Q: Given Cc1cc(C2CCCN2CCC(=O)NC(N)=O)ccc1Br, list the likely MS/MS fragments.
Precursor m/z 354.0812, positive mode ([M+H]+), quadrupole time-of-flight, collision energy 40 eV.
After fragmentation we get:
DOMINANT [30-100%]: [129.0707 [C10H9+], 143.0868 [C11H11+], 144.0943 [C11H12+], 182.9810 [C8H8Br+], 223.0122 [C11H12Br+], 252.0395 [C12H15BrN+]]
INTERMEDIATE [5-30%]: [128.0633 [C10H8+], 156.0945 [C12H12+]]
